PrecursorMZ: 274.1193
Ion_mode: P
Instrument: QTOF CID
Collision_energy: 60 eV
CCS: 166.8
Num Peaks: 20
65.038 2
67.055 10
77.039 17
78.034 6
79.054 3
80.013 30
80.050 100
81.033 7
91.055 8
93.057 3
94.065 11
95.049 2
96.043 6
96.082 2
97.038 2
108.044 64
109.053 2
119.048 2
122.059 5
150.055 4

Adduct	[M+H]+
Formula	C14H15N3O3
Smiles	O=C(NCc1ncccc1O)c1onc2c1CCCC2
